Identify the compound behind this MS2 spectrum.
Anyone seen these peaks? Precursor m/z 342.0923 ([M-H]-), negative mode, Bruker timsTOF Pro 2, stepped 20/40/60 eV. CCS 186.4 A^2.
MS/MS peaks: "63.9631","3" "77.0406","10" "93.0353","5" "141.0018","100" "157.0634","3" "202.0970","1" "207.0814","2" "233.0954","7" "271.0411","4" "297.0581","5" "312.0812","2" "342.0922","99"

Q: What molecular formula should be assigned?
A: C17H17N3O3S
Q: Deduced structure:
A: O=S(=O)(Nc1ccc2[nH]c(C3CCCO3)nc2c1)c1ccccc1
